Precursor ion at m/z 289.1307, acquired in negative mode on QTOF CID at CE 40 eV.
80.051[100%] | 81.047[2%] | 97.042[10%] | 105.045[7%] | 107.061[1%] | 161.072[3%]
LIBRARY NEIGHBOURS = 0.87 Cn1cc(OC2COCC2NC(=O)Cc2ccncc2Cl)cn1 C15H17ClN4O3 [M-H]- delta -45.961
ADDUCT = [M-H]-
CANDIDATE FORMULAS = C14H18N4O3 (+0.3 ppm), C9H19ClN8O (+3.2 ppm), C12H15FN8 (-8.3 ppm), C14H23FO3S (+9.6 ppm); 20 CHNOPSFCl formulas within 10 ppm
FORMULA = C14H18N4O3
GROUPS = amide; pyrazole
SMILES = Cc1c[nH]cc1C(=O)NC1COCC1Oc1cnn(C)c1
